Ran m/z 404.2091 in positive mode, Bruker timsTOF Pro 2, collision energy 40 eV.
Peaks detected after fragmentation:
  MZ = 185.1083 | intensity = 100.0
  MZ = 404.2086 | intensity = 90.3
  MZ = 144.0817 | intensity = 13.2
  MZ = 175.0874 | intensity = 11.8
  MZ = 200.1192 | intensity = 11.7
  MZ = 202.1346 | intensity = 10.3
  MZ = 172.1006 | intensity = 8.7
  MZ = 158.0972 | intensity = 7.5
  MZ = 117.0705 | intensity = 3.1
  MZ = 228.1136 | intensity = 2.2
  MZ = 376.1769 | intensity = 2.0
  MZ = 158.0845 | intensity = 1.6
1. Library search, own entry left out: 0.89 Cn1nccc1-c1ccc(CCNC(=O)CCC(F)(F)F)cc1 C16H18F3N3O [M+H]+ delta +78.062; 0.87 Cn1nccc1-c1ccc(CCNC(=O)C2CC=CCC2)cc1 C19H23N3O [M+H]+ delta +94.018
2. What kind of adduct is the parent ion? [M+H]+
3. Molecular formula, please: C23H25N5O2
4. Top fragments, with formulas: 202.1346 C12H16N3+, 200.1192 C12H14N3+, 185.1083 C12H13N2+, 175.0874 C10H11N2O+, 144.0817 C10H10N+
5. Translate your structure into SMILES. CCn1c(=O)n(CC(=O)NC(C)c2ccc(-n3ccnc3C)cc2)c2ccccc21
